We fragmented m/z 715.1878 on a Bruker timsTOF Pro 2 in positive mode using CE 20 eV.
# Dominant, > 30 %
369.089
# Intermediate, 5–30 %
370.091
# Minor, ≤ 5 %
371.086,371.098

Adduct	[2M+Na]+
Formula	C17H18N2O4S
Rdbe	10
